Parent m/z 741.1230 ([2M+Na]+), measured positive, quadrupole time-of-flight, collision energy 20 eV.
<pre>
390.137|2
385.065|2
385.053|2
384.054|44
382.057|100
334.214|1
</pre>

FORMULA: C17H14ClN3O4
